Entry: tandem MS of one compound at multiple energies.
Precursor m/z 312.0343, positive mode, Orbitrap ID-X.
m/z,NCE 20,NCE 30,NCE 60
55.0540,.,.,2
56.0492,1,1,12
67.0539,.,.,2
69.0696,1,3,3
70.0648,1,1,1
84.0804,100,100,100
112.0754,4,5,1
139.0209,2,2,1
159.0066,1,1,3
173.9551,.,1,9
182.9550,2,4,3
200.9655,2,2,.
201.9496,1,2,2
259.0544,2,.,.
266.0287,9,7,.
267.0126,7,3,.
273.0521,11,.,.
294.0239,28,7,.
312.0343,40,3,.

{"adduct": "[M+H]+", "fragments": "294.0239 C12H13BrN3O+, 84.0804 C5H10N+, 56.0492 C3H6N+", "formula": "C12H14BrN3O2", "smiles": "O=C(NC1CCCCNC1=O)c1ccc(Br)cn1"}
